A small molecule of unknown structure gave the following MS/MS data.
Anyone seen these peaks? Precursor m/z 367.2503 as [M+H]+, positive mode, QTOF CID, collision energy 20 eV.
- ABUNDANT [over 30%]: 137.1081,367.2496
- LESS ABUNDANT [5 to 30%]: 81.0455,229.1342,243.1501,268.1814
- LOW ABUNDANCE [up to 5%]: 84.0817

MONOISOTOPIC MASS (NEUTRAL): 366.2420. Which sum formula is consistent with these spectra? C22H30N4O. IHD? 10. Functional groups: amide; tertiary amine; benzene ring; pyrrolidine; pyrazole. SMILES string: CC(C)(C)n1cc(CN2Cc3ccccc3CC2C(=O)N2CCCC2)cn1.
